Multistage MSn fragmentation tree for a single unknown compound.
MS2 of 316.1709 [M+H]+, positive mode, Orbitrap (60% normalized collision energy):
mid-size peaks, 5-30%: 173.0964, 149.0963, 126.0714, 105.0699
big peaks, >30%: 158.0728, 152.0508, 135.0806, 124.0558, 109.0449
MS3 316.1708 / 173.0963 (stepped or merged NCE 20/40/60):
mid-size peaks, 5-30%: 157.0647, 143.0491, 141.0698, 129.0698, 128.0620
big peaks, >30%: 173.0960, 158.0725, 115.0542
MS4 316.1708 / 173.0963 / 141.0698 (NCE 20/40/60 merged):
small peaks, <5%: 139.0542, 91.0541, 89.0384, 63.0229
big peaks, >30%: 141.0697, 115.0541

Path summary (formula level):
C19H23FNO2+, minus C7H10FNO gives C12H13O+, minus CH4O gives C11H9+
Formula: C19H22FNO2
Smiles: COc1ccc(CCCC(=O)Nc2cccc(F)c2C)c(C)c1
